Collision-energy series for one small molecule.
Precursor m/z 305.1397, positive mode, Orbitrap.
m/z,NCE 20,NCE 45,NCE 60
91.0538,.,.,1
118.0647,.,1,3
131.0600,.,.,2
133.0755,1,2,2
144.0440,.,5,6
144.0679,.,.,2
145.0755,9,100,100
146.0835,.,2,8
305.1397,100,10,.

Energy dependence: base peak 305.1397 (C18H17N4O+) at low CE -> 145.0755 (C9H9N2+) at high CE.
ADDUCT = [M+H]+
FRAGMENTS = 145.0755 C9H9N2+
FORMULA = C18H16N4O
NAME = N-[(1-METHYL-1H-1,3-BENZODIAZOL-5-YL)METHYL]-1H-INDOLE-6-CARBOXAMIDE
SMILES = Cn1cnc2cc(CNC(=O)c3ccc4cc[nH]c4c3)ccc21
